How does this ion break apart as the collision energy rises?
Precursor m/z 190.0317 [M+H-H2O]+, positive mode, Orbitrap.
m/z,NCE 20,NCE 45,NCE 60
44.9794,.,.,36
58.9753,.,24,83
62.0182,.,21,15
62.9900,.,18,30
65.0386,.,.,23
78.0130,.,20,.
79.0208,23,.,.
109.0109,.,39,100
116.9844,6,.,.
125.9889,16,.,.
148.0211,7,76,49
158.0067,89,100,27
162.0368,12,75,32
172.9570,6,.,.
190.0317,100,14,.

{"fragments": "162.0368 C9H8NS+, 148.0211 C8H6NS+", "formula": "C10H9NO2S", "smiles": "O=C(O)CCc1nc2ccccc2s1"}
